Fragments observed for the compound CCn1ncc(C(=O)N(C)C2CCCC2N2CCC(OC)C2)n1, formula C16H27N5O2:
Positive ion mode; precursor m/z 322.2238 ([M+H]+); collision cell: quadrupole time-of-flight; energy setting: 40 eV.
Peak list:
dominant (>30%):
221.140, 124.051
intermediate (5-30%):
155.094, 96.020
minor (<5%):
137.083, 67.055
CCS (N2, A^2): 178.4
